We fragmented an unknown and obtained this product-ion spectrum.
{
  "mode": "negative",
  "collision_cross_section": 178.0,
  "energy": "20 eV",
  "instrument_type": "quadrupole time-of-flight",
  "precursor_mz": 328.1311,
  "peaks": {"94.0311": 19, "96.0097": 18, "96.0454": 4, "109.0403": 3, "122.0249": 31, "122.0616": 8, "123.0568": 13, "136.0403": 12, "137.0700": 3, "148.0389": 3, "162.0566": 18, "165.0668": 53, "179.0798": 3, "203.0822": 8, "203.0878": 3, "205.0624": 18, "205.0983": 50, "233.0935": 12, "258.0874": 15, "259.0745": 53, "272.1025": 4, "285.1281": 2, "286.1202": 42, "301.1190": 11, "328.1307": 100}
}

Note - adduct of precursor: [M-H]-
Which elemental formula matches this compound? C17H19N3O4
State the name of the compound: 1-[4-(3-hydroxybenzoyl)piperazin-1-yl]-2-(5-methyl-1,2-oxazol-3-yl)ethan-1-one
Q: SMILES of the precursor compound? Cc1cc(CC(=O)N2CCN(C(=O)c3cccc(O)c3)CC2)no1
